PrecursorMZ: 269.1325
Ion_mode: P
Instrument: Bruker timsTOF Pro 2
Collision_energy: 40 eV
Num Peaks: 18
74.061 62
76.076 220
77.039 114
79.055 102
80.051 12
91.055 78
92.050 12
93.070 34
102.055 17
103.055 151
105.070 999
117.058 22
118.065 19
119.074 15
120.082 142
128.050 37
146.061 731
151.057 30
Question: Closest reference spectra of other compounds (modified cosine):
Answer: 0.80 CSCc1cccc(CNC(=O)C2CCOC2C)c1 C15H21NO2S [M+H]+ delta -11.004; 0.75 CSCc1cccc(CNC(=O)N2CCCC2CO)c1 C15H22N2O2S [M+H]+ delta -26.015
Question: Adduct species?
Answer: [M+H]+
Question: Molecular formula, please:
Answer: C13H20N2O2S
Question: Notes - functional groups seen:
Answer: alcohol, urea, thioether, benzene ring
Question: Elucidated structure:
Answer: CSCc1cccc(CNC(=O)N(C)CCO)c1
